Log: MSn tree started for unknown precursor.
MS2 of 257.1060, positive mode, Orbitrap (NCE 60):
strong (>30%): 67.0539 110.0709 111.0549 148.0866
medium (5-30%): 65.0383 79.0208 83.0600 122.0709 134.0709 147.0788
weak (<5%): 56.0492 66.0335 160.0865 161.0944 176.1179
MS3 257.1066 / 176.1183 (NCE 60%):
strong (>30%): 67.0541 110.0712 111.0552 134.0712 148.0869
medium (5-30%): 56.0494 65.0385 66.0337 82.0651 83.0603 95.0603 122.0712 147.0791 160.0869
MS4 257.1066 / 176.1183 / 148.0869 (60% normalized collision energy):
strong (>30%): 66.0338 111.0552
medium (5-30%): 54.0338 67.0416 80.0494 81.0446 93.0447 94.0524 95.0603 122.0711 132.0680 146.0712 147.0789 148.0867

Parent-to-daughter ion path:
C10H17N4O2S+, minus H3NO2S gives C10H14N3+, minus C2H4 gives C8H10N3+
adduct	[M+H]+
formula	C10H16N4O2S
smiles	Cc1cnc(NCC2(S(N)(=O)=O)CCC2)nc1
